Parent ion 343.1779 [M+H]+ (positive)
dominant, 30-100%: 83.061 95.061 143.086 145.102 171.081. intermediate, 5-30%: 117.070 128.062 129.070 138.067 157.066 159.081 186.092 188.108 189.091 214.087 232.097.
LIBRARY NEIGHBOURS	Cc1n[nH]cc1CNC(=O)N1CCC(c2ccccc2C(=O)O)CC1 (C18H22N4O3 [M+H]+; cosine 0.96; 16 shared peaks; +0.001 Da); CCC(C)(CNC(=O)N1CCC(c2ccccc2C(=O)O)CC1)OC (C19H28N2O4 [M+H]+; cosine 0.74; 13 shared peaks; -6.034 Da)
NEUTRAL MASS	342.1692
CANDIDATE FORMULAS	C12H24F2N4O5 (-2.5 ppm), C18H22N4O3 (+4.2 ppm), C15H23F5N2O (-7.1 ppm), C23H22N2O (-7.6 ppm), C10H21F3N8O2 (-9.7 ppm); 46 CHNOPSFCl formulas within 10 ppm
FORMULA	C18H22N4O3
SMILES	Cn1cc(CNC(=O)N2CCC(c3ccccc3C(=O)O)CC2)cn1
INSTRUMENT	Bruker timsTOF Pro 2
COLLISION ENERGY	40 eV
CCS	182.2
